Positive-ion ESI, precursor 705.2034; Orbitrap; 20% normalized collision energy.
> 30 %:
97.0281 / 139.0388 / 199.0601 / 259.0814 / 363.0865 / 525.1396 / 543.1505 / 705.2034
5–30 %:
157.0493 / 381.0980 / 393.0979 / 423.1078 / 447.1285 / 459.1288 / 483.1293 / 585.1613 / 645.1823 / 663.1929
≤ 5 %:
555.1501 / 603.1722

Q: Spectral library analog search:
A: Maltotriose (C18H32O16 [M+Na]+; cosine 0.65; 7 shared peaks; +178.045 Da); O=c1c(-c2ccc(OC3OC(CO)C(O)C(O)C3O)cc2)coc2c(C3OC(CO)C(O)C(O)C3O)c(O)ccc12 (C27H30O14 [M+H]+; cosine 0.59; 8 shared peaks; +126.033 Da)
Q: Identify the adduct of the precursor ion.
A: [M+H]+
Q: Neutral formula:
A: C33H36O17
Q: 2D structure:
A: C1(Oc2ccc(-c3cc(=O)c4c(OC)c(C5OCC(OC(C)=O)C(OC(C)=O)C5OC(C)=O)c(O)cc4o3)cc2)OC(CO)C(O)C(O)C1O
